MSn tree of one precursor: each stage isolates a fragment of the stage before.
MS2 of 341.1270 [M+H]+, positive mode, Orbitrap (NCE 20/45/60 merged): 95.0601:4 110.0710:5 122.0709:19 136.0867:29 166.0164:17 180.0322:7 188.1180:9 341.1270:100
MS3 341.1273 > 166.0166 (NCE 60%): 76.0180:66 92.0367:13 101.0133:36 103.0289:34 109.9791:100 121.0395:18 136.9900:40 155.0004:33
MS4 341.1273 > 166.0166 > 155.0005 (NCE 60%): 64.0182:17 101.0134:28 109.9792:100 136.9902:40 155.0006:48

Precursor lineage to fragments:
C17H18ClN6+ -(C10H13N3)-> C7H5ClN3+
1. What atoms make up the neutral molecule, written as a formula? C17H17ClN6
2. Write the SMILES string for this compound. Cc1ccnc(N2CC3CN(c4ncc(C#N)cc4Cl)CC3C2)n1
